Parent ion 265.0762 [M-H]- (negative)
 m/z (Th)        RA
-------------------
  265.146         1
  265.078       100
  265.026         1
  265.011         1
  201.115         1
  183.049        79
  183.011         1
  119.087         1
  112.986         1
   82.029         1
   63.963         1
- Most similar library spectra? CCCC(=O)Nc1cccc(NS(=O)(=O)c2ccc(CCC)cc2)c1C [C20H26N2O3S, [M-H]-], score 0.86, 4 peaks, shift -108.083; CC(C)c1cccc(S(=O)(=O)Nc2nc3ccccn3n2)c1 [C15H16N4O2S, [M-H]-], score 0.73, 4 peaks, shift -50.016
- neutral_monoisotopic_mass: 266.0837
- Molecular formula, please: C11H14N4O2S
- Determine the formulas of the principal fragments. 183.049 C9H11O2S-
- Connectivity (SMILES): Cc1cc(C)c(S(=O)(=O)Nc2ncn[nH]2)c(C)c1
- Which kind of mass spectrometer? Orbitrap ID-X
- Collision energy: 20% (normalized)
